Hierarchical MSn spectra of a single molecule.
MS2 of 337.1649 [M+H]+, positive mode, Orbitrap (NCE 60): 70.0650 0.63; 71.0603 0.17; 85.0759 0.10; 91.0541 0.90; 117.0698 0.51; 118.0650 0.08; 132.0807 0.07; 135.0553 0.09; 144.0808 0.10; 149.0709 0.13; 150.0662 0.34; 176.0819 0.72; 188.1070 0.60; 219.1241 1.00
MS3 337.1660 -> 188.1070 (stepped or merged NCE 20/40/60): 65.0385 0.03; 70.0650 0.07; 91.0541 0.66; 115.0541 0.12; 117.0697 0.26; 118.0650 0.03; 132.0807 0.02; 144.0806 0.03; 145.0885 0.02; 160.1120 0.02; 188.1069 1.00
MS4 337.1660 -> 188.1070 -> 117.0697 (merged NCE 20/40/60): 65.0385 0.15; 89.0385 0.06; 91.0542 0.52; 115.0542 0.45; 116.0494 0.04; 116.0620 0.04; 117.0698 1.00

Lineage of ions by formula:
C19H21N4O2+ -(C7H7N3O)-> C12H14NO+
Formula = C19H20N4O2
Smiles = Cc1ccc2oc(N3CCN(C(=O)Cc4ccccc4)CC3)nc2n1
